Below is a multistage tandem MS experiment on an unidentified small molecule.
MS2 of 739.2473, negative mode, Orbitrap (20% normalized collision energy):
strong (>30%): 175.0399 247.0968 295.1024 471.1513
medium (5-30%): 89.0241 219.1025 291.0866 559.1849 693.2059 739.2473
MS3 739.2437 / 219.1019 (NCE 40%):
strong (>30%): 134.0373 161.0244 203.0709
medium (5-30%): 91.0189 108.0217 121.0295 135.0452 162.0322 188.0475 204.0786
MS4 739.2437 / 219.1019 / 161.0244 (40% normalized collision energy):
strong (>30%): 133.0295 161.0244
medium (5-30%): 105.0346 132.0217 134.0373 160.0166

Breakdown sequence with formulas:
C34H43O18-, minus C21H28O15 gives C13H15O3-, minus C4H10 gives C9H5O3-
Ionization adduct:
[M-H]-
Candidate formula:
C34H44O18
Chemotaxonomic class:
Organooxygen compounds / Carbohydrates and carbohydrate conjugates
In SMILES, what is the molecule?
C1(O)C(OC(C(=O)OCc2ccc(OC3OC(CO)C(O)C(O)C3O)cc2)C(C)(C)OC(=O)C=Cc2ccc(O)c(OC)c2)OC(CO)C(O)C1O
